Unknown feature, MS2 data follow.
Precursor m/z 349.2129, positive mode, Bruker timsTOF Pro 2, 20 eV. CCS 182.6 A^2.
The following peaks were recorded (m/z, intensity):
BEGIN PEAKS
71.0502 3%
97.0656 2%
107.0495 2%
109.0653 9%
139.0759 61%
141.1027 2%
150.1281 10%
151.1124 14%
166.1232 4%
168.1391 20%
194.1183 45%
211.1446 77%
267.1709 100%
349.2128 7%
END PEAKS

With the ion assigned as [M+H]+, the free molecule has mass 349.2129 - 1.0073 = 348.2056.
31 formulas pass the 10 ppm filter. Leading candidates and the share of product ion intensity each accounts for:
C19H28N2O4 +2.1 ppm, 98%
C9H26F2N8O4 +3.2 ppm, 71%
C14H29ClN6O2 +4.5 ppm, 85%
C13H29N6O3P +5.0 ppm, 98%
C12H25FN8O3 +6.5 ppm, 98%
Tie-break: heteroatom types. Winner C19H28N2O4 (+2.1 ppm, RDBE 7); runner-up C13H29N6O3P needs more element kinds.
Annotated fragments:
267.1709 C14H23N2O3+, loss of C5H6O
211.1446 C11H19N2O2+, loss of C8H10O2
194.1183 C11H16NO2+, loss of C8H13NO2
168.1391 C10H18NO+, loss of C9H11NO3
151.1124 C10H15O+, loss of C9H14N2O3
150.1281 C10H16N+, loss of C9H13NO4
139.0759 C8H11O2+, loss of C11H18N2O2
Fragment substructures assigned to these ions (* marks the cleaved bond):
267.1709 *C(COC)NC(=O)N1CC2(CCC2)C1C1CCCO1
211.1446 *NC(=O)N1CC2(CCC2)C1C1CCCO1
194.1183 *C(=O)N1CC2(CCC2)C1C1CCCO1
168.1391 *N1CC2(CCC2)C1C1CCCO1
Output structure C1(C2N(C(=O)NC(COC)c3ccc(C)o3)CC23CCC3)CCCO1, formula C19H28N2O4.
